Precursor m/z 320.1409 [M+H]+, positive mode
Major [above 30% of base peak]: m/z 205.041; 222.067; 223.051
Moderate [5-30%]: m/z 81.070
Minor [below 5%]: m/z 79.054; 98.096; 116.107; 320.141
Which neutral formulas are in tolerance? C8H20ClF2N7O2 (+0.4 ppm), C18H22ClNO2 (-0.9 ppm), C9H24ClFN5O2P (-1.2 ppm), C16H18FN3O3 (+1.3 ppm), C10H19FN7O2P (+4.5 ppm); 22 CHNOPSFCl formulas within 5 ppm. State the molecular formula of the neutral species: C16H18FN3O3. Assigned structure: O=C(NC1CCC(O)CC1)c1nn(-c2ccccc2F)cc1O. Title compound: 1-(2-fluorophenyl)-4-hydroxy-N-[(1r,4r)-4-hydroxycyclohexyl]-1H-pyrazole-3-carboxamide. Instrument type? Orbitrap ID-X. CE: NCE 30%.
